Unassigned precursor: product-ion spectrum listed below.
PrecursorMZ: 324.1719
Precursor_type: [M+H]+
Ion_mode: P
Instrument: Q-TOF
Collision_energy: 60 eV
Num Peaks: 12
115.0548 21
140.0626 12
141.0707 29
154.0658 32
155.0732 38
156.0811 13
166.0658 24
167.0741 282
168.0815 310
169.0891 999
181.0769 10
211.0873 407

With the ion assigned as [M+H]+, the free molecule has mass 324.1719 - 1.0073 = 323.1646.
10 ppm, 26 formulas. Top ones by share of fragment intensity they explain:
C10H23FN7O2P +3.5 ppm, 100%
C19H21N3O2 +3.9 ppm, 100%
C9H19F2N9O2 +5.1 ppm, 99%
Parsimony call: C19H21N3O2 (+3.9 ppm, RDBE 11) beats C10H23FN7O2P, which covers the fragments equally but needs more heteroatom kinds.
Breaking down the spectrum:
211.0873 C13H11N2O+, loss of C6H11NO
169.0891 C12H11N+, loss of C7H11N2O2
168.0815 C12H10N+, loss of C7H12N2O2
167.0741 C12H9N+, loss of C7H13N2O2
155.0732 C11H9N+, loss of C8H13N2O2
154.0658 C11H8N+, loss of C8H14N2O2
Fragment-to-structure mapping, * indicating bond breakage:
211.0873 *C(=O)NCc1ccc(-c2cccnc2)cc1
169.0891 *Cc1ccc(-c2cccnc2)cc1
168.0815 *Cc1ccc(-c2cccnc2)cc1
167.0741 *Cc1ccc(-c2cccnc2)cc1
This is 1-methyl-2-oxo-N-{[4-(pyridin-3-yl)phenyl]methyl}piperidine-3-carboxamide (C19H21N3O2): CN1CCCC(C(=O)NCc2ccc(-c3cccnc3)cc2)C1=O
